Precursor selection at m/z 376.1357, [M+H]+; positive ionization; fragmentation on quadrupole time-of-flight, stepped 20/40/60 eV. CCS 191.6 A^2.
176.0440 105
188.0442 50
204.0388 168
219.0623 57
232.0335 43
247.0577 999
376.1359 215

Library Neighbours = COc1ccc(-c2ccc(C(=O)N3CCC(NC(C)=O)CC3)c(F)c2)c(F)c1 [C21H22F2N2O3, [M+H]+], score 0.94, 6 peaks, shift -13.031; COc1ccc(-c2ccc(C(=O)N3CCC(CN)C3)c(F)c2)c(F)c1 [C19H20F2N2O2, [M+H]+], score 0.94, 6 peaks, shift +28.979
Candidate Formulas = C20H19F2NO4 (+0.6 ppm), C15H23ClFN5OS (-3.1 ppm), C16H15F2N7O2 (+7.7 ppm); 96 CHNOPSFCl formulas within 10 ppm
Formula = C20H19F2NO4
Fragments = 247.0577 C14H9F2O2+; 232.0335 C13H6F2O2+; 219.0623 C13H9F2O+; 204.0388 C12H6F2O+; 188.0442 C12H6F2+; 176.0440 C11H6F2+
Smiles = COc1ccc(-c2ccc(C(=O)N3CCC(C(=O)O)CC3)c(F)c2)c(F)c1
Name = 1-{2',3-difluoro-4'-methoxy-[1,1'-biphenyl]-4-carbonyl}piperidine-4-carboxylic acid
